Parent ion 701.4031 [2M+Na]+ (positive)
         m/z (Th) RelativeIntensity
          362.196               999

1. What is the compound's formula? C19H25N5O
2. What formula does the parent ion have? C38H50N10NaO2+
3. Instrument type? Bruker timsTOF Pro 2
4. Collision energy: stepped 20/40/60 eV
5. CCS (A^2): 258.0
